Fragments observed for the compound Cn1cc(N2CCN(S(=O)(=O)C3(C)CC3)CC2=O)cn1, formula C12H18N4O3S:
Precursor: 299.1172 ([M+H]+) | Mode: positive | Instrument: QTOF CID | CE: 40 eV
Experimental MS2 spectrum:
[
(95.060, 14)
(110.072, 100)
(124.051, 13)
(124.088, 22)
(125.094, 19)
(137.083, 18)
(152.106, 13)
(179.093, 35)
]
Collision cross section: 171.2
